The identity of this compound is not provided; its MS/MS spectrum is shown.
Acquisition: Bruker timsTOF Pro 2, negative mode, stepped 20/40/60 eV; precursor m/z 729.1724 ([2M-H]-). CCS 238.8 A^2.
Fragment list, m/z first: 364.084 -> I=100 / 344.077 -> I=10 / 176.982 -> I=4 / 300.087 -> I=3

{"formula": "C15H18F3NO4S", "smiles": "CC(CC(=O)O)C1CCCN(S(=O)(=O)c2ccc(F)c(F)c2F)C1"}
